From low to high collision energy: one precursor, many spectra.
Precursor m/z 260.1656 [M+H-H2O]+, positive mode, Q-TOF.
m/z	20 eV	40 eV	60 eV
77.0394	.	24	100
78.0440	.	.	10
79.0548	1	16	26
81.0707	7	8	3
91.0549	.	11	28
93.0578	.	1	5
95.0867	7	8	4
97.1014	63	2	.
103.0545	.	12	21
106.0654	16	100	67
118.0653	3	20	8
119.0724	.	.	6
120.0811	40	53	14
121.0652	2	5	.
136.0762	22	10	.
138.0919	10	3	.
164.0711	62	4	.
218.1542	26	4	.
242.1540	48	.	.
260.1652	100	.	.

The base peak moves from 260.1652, C16H22NO2+, at the lowest energy to 77.0394, C6H5+, at the highest.
Question: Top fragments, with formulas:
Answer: 242.1540 C16H20NO+; 218.1542 C14H20NO+; 164.0711 C9H10NO2+; 136.0762 C8H10NO+; 120.0811 C8H10N+; 118.0653 C8H8N+; 106.0654 C7H8N+; 103.0545 C8H7+
Question: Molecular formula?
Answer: C16H23NO3
Question: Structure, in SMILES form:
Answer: O=C(CC1(O)CCCCC1)Nc1ccc(CCO)cc1
